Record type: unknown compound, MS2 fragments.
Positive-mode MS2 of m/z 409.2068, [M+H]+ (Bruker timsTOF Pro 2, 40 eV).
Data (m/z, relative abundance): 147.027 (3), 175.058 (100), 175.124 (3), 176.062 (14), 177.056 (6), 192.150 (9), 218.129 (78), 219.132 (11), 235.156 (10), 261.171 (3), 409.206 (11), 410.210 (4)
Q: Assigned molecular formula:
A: C23H28N4OS
Q: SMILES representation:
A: Cc1c(C(C)NC(=O)NCC2CCN(c3ccncc3)CC2)sc2ccccc12
Q: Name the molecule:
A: 3-[(1R)-1-(3-methyl-1-benzothiophen-2-yl)ethyl]-1-{[1-(pyridin-4-yl)piperidin-4-yl]methyl}urea
